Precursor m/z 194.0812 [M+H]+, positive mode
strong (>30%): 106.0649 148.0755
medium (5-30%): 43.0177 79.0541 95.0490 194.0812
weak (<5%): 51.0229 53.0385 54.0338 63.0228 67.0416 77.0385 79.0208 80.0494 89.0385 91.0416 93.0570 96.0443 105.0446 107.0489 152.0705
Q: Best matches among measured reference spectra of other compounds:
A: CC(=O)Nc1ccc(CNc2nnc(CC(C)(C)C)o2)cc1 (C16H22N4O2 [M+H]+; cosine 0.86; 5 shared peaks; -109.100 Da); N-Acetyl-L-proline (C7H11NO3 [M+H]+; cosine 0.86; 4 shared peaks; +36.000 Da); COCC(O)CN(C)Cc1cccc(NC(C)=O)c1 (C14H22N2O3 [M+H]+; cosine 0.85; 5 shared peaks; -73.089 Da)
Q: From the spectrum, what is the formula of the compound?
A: C10H11NO3
Q: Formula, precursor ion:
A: C10H12NO3+
Q: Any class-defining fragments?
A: 77.0385 = phenyl
Q: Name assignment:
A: actarit
Q: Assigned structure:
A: C(C(=O)O)c1ccc(NC(C)=O)cc1
Q: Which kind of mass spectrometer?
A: Orbitrap ID-X, MSn scans merged into one pseudo-MS2
Q: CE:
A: NCE 20/30/40/60 merged
